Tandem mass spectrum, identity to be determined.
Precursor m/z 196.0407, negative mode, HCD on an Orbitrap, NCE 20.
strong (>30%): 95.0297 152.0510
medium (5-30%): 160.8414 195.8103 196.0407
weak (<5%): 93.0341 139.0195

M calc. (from [M-H]-): 196.0407 + 1.0073 = 197.0480 Da
Candidates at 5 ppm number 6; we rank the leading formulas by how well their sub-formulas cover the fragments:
C9H8FNO3 -4.3 ppm, 94%
C7H10F3NS -3.2 ppm, 41%
C4H9ClFN5O +0.1 ppm, 5%
In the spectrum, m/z 152.0510 is attributed to C8H7FNO- from C9H8FNO3, which C7H10F3NS cannot reproduce.
Record: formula C9H8FNO3; mass accuracy -4.3 ppm; RDBE 6; chosen by fragment support.
The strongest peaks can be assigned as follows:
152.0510 C8H7FNO-, loss of carbon dioxide (CO2)
95.0297 C6H4F-, loss of C3H3NO3
Fragment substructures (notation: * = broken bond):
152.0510 *CNC(=O)c1cccc(F)c1
95.0297 *c1cccc(F)c1
The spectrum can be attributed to (3-Fluoro-benzoylamino)-acetic acid, C9H8FNO3, O=C(O)CNC(=O)c1cccc(F)c1.
